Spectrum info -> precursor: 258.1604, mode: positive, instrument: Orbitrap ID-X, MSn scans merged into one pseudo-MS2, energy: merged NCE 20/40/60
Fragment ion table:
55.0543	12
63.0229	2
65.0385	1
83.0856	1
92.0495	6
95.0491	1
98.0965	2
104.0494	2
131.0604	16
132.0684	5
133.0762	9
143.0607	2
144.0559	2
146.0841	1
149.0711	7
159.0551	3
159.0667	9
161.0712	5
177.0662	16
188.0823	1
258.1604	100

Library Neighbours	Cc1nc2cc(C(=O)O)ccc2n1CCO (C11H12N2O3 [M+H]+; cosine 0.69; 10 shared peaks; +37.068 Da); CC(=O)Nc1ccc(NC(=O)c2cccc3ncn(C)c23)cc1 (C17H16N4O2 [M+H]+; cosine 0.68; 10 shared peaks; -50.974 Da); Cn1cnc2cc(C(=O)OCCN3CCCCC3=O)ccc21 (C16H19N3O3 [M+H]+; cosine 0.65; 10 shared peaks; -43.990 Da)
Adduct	[M+H]+
Neutral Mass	257.1528
Formula	C15H19N3O
Fragments	161.0712 C9H9N2O+, 133.0762 C8H9N2+, 131.0604 C8H7N2+, 92.0495 C6H6N+, 55.0543 C4H7+
Smiles	CC1CCCN(C(=O)c2cccc3ncn(C)c23)C1
